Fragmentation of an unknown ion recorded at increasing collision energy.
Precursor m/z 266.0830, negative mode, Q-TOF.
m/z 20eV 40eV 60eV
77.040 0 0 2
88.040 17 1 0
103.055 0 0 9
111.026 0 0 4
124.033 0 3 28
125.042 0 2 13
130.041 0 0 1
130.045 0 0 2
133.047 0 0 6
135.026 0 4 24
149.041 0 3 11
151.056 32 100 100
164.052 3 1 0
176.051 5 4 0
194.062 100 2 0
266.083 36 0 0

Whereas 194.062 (C10H9FNO2-) is the most intense fragment under gentle conditions, 151.056 (C9H8FO-) prevails under harsh ones.
Q: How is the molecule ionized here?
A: [M-H]-
Q: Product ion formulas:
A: 194.062 C10H9FNO2-; 151.056 C9H8FO-; 149.041 C9H6FO-; 135.026 C8H4FO-; 125.042 C7H6FO-; 124.033 C7H5FO-; 88.040 C3H6NO2-
Q: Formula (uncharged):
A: C13H14FNO4
Q: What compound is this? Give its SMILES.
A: O=C(O)CCNC(=O)C1COc2ccc(F)cc2C1
